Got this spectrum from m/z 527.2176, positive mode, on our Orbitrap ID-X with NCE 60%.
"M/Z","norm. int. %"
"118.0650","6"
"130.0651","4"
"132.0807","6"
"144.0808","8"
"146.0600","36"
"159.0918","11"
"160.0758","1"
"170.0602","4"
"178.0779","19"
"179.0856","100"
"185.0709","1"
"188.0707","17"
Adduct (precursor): [M+H]+
Monoisotopic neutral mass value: 526.2104
Which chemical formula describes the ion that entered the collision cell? C31H31N2O6+
Which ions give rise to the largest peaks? 188.0707 C11H10NO2+; 179.0856 C14H11+; 178.0779 C14H10+; 159.0918 C10H11N2+; 146.0600 C9H8NO+; 144.0808 C10H10N+; 132.0807 C9H10N+; 118.0650 C8H8N+
Deduce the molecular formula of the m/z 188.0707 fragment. C11H10NO2+
Mass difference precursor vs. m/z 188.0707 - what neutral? C20H21NO4
Diagnostic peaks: 159.0918 = tryptophan immonium, 130.0651 = indolylmethyl (quinolinium)
Deduce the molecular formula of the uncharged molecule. C31H30N2O6
Hydrogen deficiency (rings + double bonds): 18
Assign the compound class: Benzenoids > Fluorenes
Substructures: carboxylic acid, carbamate, benzene ring, indole
Structure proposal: CC(C)(C)OC(=O)n1cc(CC(NC(=O)OCC2c3ccccc3-c3ccccc32)C(=O)O)c2ccccc21
Compound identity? Fmoc-D-Trp(Boc)-OH
